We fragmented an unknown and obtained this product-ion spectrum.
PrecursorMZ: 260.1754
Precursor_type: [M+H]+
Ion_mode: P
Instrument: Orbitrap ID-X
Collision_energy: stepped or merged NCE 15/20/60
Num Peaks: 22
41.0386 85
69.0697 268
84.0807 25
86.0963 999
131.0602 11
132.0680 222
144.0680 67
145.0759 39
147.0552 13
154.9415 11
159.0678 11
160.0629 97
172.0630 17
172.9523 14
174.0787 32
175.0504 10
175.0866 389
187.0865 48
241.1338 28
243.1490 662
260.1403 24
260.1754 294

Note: [M+H]+ assumed; M = 260.1754 - 1.0073 = 259.1681 Da.
Entry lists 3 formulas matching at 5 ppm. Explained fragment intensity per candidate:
C15H21N3O -1.3 ppm, 98%
C10H21F4N3 +3.7 ppm, 33%
C8H18FN9 +4.6 ppm, 56%
Second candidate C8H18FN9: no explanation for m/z 175.0866. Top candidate C15H21N3O: C10H11N2O+.
Fragment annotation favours C15H21N3O, with a -1.3 ppm error and RDBE of 7.
Sub-formulas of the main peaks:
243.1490 C15H19N2O+, loss of ammonia (H3N)
175.0866 C10H11N2O+, loss of C5H11N
160.0629 C9H8N2O+, loss of C6H14N
132.0680 C8H8N2+, loss of C7H14NO
86.0963 C5H12N+, loss of C10H10N2O
69.0697 C5H9+, loss of C10H13N3O
41.0386 C3H5+, loss of C12H17N3O
Which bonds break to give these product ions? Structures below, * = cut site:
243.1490 *CCCC(C)Nc1cc(OC)cc2cccnc12
175.0866 *Nc1cc(OC)cc2cccnc12
160.0629 *Nc1cc(O*)cc2cccnc12
86.0963 *C(C)CCCN
Class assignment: Aminoquinolines and derivatives
The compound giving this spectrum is Primaquine, C15H21N3O, SMILES COc1cc(NC(C)CCCN)c2ncccc2c1.
